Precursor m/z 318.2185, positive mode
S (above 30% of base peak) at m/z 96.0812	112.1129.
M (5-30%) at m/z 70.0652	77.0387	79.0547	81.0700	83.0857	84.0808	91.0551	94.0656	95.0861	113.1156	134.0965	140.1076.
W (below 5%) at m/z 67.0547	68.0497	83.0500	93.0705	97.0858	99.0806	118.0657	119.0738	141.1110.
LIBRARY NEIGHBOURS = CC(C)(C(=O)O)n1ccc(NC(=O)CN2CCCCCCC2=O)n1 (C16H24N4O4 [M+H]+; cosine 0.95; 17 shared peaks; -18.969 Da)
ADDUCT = [M+H]+
CANDIDATE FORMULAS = C18H27N3O2 (+2.8 ppm), C13H27F4N3O (+6.9 ppm), C11H24FN9O (+7.7 ppm), C15H31N3O2S (-7.8 ppm), C15H28F5N (-9.4 ppm); 13 CHNOPSFCl formulas within 10 ppm
FORMULA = C18H27N3O2
FRAGMENTS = 140.1076 C8H14NO+, 112.1129 C7H14N+, 96.0812 C6H10N+, 81.0700 C6H9+, 70.0652 C4H8N+
SMILES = CN(C)c1cccc(CNC(=O)CN2CCCCCCC2=O)c1
INSTRUMENT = Bruker timsTOF Pro 2
COLLISION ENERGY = 60 eV
CCS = 173.5
